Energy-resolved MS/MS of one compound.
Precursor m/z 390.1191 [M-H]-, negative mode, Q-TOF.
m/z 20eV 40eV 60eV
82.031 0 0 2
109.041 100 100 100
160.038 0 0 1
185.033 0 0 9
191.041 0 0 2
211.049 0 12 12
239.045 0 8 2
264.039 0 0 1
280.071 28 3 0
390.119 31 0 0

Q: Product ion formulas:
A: 280.071 C13H9F3N3O-; 211.049 C10H6F3N2-
Q: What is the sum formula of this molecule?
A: C18H16F3N5O2
Q: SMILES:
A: Cc1nn(-c2ccc(C(F)(F)F)cn2)c(C)c1CC(=O)Nc1ncccc1O
